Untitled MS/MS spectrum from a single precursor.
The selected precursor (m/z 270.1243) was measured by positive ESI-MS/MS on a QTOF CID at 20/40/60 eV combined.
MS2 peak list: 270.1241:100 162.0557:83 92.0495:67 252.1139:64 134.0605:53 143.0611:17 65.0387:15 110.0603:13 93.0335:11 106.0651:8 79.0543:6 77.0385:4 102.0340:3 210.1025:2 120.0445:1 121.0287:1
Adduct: [M+H]+
Neutral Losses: H2O (water) to 252.1139
Formula: C15H15N3O2
Rdbe: 10
Smiles: CC(=O)Nc1cccc(C(=O)Nc2ncccc2C)c1
